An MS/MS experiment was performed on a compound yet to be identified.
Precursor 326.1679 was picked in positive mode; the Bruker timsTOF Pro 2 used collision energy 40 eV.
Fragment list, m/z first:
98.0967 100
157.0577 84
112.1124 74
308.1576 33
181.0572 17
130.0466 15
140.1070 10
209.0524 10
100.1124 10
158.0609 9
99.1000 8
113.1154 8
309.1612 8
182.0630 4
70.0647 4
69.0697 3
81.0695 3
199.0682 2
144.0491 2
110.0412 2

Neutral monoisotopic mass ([M+H]+): 326.1679 - 1.0073 = 325.1606 Da
Candidates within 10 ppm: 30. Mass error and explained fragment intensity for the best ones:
C11H27N5O2S2 0.0 ppm, 78%
C17H25FNO2P -0.2 ppm, 77%
C16H21F2N3O2 +1.4 ppm, 85%
C9H18F3N9O +6.1 ppm, 80%
Most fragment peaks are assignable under C16H21F2N3O2, so it is kept (+1.4 ppm, RDBE 7).
Peak-by-peak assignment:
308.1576 C16H20F2N3O+, loss of water (H2O)
181.0572 C9H7F2N2+, loss of C7H15NO2
157.0577 C7H7F2N2+, loss of C9H15NO2
112.1124 C7H14N+, loss of C9H8F2N2O2
98.0967 C6H12N+, loss of C10H10F2N2O2
Possible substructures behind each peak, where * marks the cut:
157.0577 *CNc1cc(F)c(F)cc1N*
98.0967 *N1CCCC(C)C1
Spectrum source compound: CC(=O)Nc1cc(F)c(F)cc1NCC(=O)N1CCCC(C)C1, C16H21F2N3O2.
Alternative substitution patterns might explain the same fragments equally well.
